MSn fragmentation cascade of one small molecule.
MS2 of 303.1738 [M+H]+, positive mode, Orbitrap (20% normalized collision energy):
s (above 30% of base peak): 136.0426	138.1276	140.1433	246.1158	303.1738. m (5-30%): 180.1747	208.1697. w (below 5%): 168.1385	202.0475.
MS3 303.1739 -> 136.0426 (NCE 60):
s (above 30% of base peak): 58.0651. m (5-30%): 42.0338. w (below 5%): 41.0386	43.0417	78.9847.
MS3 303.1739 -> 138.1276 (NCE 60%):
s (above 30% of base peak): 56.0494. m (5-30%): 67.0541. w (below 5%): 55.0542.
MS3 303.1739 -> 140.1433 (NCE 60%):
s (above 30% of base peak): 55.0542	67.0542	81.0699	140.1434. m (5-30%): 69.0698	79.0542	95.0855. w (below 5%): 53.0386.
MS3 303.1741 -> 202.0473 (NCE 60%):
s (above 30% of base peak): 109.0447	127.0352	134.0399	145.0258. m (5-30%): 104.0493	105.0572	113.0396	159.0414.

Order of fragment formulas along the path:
C14H27N2O3S+ -(C10H17NO)-> C4H10NO2S+
C14H27N2O3S+ -(C5H11NO3S)-> C9H16N+
C14H27N2O3S+ -(C5H9NO3S)-> C9H18N+
formula	C14H26N2O3S
smiles	CC(C)(NS(C)(=O)=O)C(=O)N1CCC2(CCCC2)CC1
